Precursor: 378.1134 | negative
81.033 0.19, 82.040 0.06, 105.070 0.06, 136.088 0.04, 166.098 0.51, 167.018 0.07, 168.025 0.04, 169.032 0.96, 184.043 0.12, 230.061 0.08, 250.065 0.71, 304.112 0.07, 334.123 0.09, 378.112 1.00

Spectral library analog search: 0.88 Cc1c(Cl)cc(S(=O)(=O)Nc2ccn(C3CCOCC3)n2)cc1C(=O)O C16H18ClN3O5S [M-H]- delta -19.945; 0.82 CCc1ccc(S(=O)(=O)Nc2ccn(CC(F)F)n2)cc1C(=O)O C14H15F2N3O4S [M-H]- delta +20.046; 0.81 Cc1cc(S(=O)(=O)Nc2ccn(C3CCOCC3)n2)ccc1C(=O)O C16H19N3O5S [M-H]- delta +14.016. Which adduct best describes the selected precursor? [M-H]-. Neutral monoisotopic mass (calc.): 379.1202. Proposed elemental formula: C17H21N3O5S. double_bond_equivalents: 9. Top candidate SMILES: S(=O)(=O)(Nc1ccn(C2CCOCC2)n1)c1ccc(CC)c(C(=O)O)c1. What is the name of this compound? 2-ethyl-5-{[1-(oxan-4-yl)-1H-pyrazol-3-yl]sulfamoyl}benzoic acid. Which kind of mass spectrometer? Bruker timsTOF Pro 2. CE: stepped 20/40/60 eV. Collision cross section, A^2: 190.7.
